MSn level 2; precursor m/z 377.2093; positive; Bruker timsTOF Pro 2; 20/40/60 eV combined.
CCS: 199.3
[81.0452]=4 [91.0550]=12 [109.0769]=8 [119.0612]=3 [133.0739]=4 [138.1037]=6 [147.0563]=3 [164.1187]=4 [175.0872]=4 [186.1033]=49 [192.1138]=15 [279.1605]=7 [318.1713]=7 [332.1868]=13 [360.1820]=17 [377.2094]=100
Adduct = [M+H]+
Formula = C21H24N6O
Fragments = 360.1820 C21H22N5O+; 332.1868 C20H22N5+; 192.1138 C10H14N3O+; 186.1033 C11H12N3+; 91.0550 C7H7+
Diagnostic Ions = 91.0550 = benzyl/tropylium
Smiles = CCn1cc(C2NC(=O)CCC2Nc2ccnc(Cc3ccccc3)n2)cn1
